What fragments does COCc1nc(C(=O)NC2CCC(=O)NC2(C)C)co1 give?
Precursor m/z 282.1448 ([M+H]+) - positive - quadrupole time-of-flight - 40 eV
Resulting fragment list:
ms2 = {72.082: (13, "C4H10N+"), 79.055: (9, "C6H7+"), 81.071: (15, "C6H9+"), 83.073: (4, "C5H9N+"), 83.086: (23, "C6H11+"), 84.045: (7, "C4H6NO+"), 84.082: (57, "C5H10N+"), 98.097: (27, "C6H12N+"), 109.065: (28, "C7H9O+"), 125.036: (50, "C5H5N2O2+"), 126.092: (64, "C7H12NO+"), 140.035: (100, "C6H6NO3+")}
CCS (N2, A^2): 169.3
